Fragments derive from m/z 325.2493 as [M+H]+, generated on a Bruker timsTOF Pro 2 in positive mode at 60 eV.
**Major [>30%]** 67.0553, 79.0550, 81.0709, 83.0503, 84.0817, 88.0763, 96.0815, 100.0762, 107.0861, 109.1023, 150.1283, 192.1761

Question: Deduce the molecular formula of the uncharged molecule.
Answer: C18H32N2O3
Question: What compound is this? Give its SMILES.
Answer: CC1CCC(O)(CN2CC(C)C(C(=O)N3CCOCC3)C2)CC1
